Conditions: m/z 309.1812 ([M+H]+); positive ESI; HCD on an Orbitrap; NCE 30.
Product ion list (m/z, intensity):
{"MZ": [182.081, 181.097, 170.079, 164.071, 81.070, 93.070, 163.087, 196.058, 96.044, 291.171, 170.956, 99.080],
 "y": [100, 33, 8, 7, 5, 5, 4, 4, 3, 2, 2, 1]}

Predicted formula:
C16H24N2O4
Write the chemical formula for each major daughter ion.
181.097 C9H13N2O2+; 164.071 C9H10NO2+; 163.087 C9H11N2O+; 93.070 C7H9+; 81.070 C6H9+
Any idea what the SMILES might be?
CCc1[nH]c(=O)c(C(=O)NC2(CCO)CCOCC2)cc1C
